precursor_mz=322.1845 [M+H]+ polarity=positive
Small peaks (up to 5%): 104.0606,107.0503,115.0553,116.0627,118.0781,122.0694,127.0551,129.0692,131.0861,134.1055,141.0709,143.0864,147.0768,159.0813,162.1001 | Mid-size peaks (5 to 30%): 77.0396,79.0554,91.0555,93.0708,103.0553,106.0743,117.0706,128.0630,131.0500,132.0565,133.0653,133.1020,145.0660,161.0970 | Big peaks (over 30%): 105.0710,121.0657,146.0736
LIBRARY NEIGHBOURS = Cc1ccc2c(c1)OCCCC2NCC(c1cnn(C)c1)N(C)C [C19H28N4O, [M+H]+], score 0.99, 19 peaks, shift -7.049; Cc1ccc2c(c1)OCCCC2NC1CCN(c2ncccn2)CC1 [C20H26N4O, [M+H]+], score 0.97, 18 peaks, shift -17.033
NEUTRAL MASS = 321.1763
CANDIDATE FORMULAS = C13H22F3N5O (-1.3 ppm), C18H27NO2S (+3.0 ppm), C15H31NO2S2 (-7.5 ppm); 18 CHNOPSFCl formulas within 10 ppm
FORMULA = C18H27NO2S
DIAGNOSTIC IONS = 91.0555 = benzyl/tropylium; 77.0396 = phenyl
SMILES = CSC1(CNC2CCCOc3cc(C)ccc32)CCOCC1
INSTRUMENT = Bruker timsTOF Pro 2
COLLISION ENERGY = 60 eV
CCS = 178.8
